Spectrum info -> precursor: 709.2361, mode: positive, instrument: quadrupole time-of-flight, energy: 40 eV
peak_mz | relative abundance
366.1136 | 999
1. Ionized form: [2M+Na]+
2. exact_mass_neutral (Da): 343.1231
3. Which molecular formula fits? C16H19F2NO5
4. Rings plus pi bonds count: 7
